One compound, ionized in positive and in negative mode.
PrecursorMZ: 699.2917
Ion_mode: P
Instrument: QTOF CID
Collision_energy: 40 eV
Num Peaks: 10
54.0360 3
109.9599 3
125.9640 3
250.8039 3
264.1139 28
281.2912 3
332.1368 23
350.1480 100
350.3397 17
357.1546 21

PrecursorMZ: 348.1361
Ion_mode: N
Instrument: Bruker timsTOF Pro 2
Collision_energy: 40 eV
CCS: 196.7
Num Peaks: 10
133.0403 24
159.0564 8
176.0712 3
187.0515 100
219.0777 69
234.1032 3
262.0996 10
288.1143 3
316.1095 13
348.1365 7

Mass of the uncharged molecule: 349.1422 from 699.2917 as [2M+H]+; 349.1434 from 348.1361 as [M-H]-.
1. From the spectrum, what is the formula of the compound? C20H19N3O3
2. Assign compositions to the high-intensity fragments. from the [M-H]- precursor, 316.1095 C19H14N3O2-; 262.0996 C16H12N3O-; 219.0777 C11H11N2O3-; 187.0515 C10H7N2O2-; 133.0403 C7H5N2O-
3. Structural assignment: COC(C)C(=O)Nc1cccc(NC(=O)c2ccc3ccccc3n2)c1
